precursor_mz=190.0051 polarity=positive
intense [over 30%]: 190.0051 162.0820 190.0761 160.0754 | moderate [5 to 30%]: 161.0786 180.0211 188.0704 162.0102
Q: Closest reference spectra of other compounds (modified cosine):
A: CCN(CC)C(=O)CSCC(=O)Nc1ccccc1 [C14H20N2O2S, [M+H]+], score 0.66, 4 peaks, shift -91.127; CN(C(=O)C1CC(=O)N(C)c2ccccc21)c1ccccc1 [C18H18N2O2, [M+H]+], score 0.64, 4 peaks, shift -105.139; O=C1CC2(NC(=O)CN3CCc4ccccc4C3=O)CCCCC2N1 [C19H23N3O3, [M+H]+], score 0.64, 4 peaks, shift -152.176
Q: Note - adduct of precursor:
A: [M+H-H2O]+
Q: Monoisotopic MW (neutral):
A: 207.0087
Q: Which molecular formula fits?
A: C10H6ClNO2
Q: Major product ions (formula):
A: 162.0102 C9H5ClN+
Q: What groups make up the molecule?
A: carboxylic acid; benzene ring; pyridine; aryl chloride
Q: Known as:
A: 5-chloroquinoline-8-carboxylic acid
Q: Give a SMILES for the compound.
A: O=C(O)c1ccc(Cl)c2cccnc12
Q: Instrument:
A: Orbitrap ID-X
Q: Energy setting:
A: NCE 20%
